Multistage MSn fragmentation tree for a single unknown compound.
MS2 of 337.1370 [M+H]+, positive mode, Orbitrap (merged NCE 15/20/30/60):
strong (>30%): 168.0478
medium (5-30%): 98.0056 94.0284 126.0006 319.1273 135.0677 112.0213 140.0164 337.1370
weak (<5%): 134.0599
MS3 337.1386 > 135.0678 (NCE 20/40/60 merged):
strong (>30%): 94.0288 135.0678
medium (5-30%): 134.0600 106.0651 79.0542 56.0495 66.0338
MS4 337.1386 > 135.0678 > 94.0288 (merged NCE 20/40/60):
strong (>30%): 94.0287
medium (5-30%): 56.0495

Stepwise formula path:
C17H22FN2O2S+ -(C9H13FNOS)-> C8H9NO+ -(C3H5)-> C5H4NO+
Formula	C17H21FN2O2S
Smiles	C1CCC(c2ncc(CNCC(C)(O)c3ccc(F)cc3)s2)O1
